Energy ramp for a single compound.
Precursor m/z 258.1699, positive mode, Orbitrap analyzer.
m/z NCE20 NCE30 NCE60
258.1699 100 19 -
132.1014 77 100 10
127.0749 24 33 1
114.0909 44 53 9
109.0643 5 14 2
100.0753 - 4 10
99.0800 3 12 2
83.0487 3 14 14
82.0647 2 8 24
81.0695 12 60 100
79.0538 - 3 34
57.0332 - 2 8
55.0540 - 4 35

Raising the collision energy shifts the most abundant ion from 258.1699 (C13H24NO4+) to 81.0695 (C6H9+).
Adduct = [M+H]+
Formula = C13H23NO4
Smiles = COC1CC(CO)N(C(=O)C2CCCOCC2)C1
